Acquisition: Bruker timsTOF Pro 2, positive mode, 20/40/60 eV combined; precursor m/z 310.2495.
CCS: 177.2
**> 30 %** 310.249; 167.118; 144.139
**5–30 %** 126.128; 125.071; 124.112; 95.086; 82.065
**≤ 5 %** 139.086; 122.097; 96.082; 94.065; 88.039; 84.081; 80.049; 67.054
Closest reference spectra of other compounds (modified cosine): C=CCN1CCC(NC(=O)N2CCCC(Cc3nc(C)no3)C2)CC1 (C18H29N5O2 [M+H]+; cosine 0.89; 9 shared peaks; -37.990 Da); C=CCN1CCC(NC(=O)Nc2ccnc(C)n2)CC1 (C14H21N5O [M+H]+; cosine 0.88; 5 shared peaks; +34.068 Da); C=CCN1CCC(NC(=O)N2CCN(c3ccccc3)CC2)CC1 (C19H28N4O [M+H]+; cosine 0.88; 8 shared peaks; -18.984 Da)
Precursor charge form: [M+H]+
What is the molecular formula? C17H31N3O2
Assign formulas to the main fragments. 167.118 C9H15N2O+; 144.139 C8H18NO+; 124.112 C8H14N+
Structure, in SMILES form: C=CCN1CCC(NC(=O)N(C)CC2CCCCC2O)CC1
